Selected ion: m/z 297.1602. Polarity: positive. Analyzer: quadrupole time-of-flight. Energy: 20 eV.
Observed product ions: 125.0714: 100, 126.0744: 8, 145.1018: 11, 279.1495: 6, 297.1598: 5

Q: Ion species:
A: [M+H]+
Q: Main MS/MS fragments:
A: 279.1495 C18H19N2O+, 145.1018 C11H13+, 125.0714 C6H9N2O+
Q: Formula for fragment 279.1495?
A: C18H19N2O+
Q: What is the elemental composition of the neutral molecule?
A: C18H20N2O2
Q: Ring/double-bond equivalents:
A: 10
Q: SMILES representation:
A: C1CCCc2cc(CC(=O)Nc3cccn(C)c3=O)ccc21
